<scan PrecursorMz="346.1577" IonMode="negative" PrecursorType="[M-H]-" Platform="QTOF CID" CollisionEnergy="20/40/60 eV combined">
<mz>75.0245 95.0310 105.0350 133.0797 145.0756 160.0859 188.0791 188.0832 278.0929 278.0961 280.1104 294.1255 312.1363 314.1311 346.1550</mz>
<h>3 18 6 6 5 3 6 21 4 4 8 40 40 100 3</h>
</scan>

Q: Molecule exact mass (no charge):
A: 347.1645
Q: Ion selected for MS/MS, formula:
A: C18H21FN3O3-
Q: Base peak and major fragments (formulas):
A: 314.1311 C17H17FN3O2-, 312.1363 C17H18N3O3-, 278.0929 C16H12N3O2-, 188.0832 C10H10N3O-, 145.0756 C9H9N2-, 105.0350 C7H5O-, 95.0310 C6H4F-, 75.0245 C6H3-
Q: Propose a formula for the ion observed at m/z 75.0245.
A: C6H3-
Q: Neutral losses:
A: CH4O (methanol) to 314.1311
Q: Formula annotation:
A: C18H22FN3O3
Q: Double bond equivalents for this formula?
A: 9
Q: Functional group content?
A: amide, methoxy, benzene ring, pyrrolidine, imidazole, aryl fluoride
Q: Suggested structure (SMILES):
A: COc1cccc(C(=O)N2CC(OC)CC2c2nc(C)c(C)[nH]2)c1F
